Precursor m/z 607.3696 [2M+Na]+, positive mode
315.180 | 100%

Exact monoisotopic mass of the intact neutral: 292.1899. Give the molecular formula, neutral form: C15H24N4O2. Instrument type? Bruker timsTOF Pro 2. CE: 60 eV. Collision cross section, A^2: 233.4.
